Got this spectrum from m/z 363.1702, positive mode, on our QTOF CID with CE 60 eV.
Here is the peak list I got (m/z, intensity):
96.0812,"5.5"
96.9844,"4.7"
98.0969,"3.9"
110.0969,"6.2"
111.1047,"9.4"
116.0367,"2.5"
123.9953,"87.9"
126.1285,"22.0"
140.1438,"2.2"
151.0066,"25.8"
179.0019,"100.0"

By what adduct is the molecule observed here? [M+H]+
Elemental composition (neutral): C17H23ClN6O
Structural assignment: CN1CCCC(C)(C)C1CNC(=O)c1ccc(-n2cnnn2)cc1Cl
Identified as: 2-chloro-4-(1H-1,2,3,4-tetrazol-1-yl)-N-[(1,3,3-trimethylpiperidin-2-yl)methyl]benzamide
